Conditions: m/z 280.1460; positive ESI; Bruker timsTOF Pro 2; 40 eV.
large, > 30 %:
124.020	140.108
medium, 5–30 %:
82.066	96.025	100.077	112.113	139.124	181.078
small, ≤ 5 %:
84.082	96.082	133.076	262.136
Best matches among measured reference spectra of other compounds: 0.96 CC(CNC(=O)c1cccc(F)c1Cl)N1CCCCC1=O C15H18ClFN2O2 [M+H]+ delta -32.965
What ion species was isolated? [M+H]+
Candidate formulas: C15H22NO2P (-0.3 ppm), C7H18FN9S (-1.0 ppm), C14H18FN3O2 (+1.5 ppm), C13H23ClFNO2 (-5.1 ppm), C9H18F5N3O (+6.2 ppm); 13 CHNOPSFCl formulas within 10 ppm
Best-fit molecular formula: C14H18FN3O2
Structure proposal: CC(CNC(=O)c1ccncc1F)N1CCCCC1=O
